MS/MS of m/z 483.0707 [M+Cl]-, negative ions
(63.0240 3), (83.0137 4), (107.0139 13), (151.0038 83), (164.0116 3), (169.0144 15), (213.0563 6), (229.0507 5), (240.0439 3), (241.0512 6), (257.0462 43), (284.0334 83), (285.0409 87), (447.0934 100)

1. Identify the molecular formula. C21H20O11
2. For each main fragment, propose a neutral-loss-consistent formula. 447.0934 C21H19O11-, 285.0409 C15H9O6-, 284.0334 C15H8O6-, 257.0462 C14H9O5-, 241.0512 C14H9O4-, 151.0038 C7H3O4-, 107.0139 C6H3O2-, 83.0137 C4H3O2-
3. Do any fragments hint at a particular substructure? 151.0038 = flavonoid A-ring RDA ion (1,3A-)
4. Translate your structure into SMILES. O=c1c(O)c(-c2ccc(O)cc2)oc2cc(OC3OC(CO)C(O)C(O)C3O)cc(O)c12
5. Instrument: Orbitrap ID-X
6. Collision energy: stepped or merged NCE 15/20/60
